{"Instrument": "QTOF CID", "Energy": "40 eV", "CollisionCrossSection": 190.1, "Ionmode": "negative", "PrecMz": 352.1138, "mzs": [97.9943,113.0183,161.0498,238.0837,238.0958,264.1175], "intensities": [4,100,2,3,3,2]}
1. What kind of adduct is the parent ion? [M-H]-
2. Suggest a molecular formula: C19H19N3O2S
3. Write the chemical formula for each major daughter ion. 113.0183 C4H5N2S-, 97.9943 C3H2N2S-
4. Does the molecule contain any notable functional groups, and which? amide, thioether, benzene ring, imidazole
5. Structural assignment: CC(Sc1nccn1C)C(=O)Nc1ccc(Oc2ccccc2)cc1
6. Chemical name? 2-[(1-methyl-1H-imidazol-2-yl)sulfanyl]-N-(4-phenoxyphenyl)propanamide
